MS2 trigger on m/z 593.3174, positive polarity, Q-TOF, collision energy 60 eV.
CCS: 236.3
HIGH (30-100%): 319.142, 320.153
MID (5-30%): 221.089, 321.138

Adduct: [2M+H]+
Formula: C15H24N2O2S
Rdbe: 5
